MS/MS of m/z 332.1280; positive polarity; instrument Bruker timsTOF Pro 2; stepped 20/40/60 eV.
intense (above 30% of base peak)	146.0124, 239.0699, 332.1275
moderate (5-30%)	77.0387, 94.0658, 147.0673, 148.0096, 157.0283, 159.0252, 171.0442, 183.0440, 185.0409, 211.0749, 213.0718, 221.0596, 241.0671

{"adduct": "[M+H]+", "candidate_formulas": "C16H18ClN5O (+2.2 ppm), C10H20ClF2N5O3 (-4.7 ppm), C19H16F3NO (+7.0 ppm), C10H17N7O6 (-10.0 ppm); 60 CHNOPSFCl formulas within 10 ppm", "formula": "C16H18ClN5O", "fragments": "239.0699 C10H12ClN4O+, 211.0749 C9H12ClN4+, 157.0283 C5H6ClN4+", "groups": "amide; benzene ring; piperidine; pyrimidine; aryl chloride", "smiles": "N(C(=O)C1CCCN(c2ncnc(N)c2Cl)C1)c1ccccc1"}
